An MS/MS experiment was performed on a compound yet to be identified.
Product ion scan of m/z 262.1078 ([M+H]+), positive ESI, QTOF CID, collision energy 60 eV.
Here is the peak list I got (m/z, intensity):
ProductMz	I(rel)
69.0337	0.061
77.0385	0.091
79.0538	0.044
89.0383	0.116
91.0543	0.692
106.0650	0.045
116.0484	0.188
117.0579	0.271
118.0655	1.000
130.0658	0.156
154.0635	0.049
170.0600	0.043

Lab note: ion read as [M+H]+, so M = 262.1078 - 1.0073 = 261.1005 Da.
Candidates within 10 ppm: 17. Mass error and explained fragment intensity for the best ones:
C14H15NO4 +1.6 ppm, 100%
C8H16N5O3P +5.5 ppm, 100%
C7H12FN7O3 +7.5 ppm, 100%
Equal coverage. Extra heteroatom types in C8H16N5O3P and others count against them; C14H15NO4 stands (+1.6 ppm, RDBE 8).
Interpreting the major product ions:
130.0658 C9H8N+, loss of C5H8O4
118.0655 C8H8N+, loss of C6H8O4
117.0579 C8H7N+, loss of C6H9O4
116.0484 C8H6N+, loss of C6H10O4
106.0650 C7H8N+, loss of C7H8O4
91.0543 C7H7+, loss of C7H9NO4; benzyl/tropylium
89.0383 C7H5+, loss of C7H11NO4
77.0385 C6H5+, loss of C8H11NO4; phenyl
69.0337 C4H5O+, loss of C10H11NO3
Annotated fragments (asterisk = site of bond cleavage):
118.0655 *C1CN(*)c2ccccc21
117.0579 *C1CN(*)c2ccccc21
116.0484 *C1CN(*)c2ccccc21
77.0385 *c1ccccc1*
Candidate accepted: O=C(O)C1CN(C(=O)C2CCOC2)c2ccccc21, C14H15NO4.
